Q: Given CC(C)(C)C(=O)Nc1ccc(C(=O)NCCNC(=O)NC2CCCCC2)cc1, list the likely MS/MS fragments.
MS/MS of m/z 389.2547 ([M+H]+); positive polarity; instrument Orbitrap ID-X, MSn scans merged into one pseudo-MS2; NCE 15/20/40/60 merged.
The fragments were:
(247.1441 999),
(164.0705 499),
(121.0283 483),
(57.0698 441),
(65.0385 271),
(204.1019 249),
(120.0443 237),
(264.1708 193),
(121.0395 100),
(163.0865 60),
(111.0440 57),
(55.0542 54)
